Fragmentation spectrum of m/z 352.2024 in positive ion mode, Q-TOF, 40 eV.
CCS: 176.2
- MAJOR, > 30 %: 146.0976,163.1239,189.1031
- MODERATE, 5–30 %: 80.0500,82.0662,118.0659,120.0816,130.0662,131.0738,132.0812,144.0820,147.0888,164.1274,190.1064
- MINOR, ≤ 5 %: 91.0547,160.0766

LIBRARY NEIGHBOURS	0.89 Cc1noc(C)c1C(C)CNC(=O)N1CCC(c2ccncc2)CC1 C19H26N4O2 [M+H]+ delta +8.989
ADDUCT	[M+H]+
NEUTRAL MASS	351.1947
CANDIDATE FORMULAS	C21H25N3O2 (+1.3 ppm), C18H29N3O2S (-8.3 ppm), C16H23F2N7 (-9.0 ppm), C18H26F5N (-9.7 ppm); 32 CHNOPSFCl formulas within 10 ppm
FORMULA	C21H25N3O2
PRECURSOR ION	C21H26N3O2+
FRAGMENTS	189.1031 C11H13N2O+, 163.1239 C10H15N2+, 146.0976 C10H12N+, 144.0820 C10H10N+, 131.0738 C9H9N+, 120.0816 C8H10N+, 82.0662 C5H8N+, 80.0500 C5H6N+
DIAGNOSTIC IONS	91.0547 = benzyl/tropylium
SMILES	O=C(NCC1CCOc2ccccc21)N1CCC(c2ccncc2)CC1
NAME	N-[(3,4-dihydro-2H-1-benzopyran-4-yl)methyl]-4-(pyridin-4-yl)piperidine-1-carboxamide
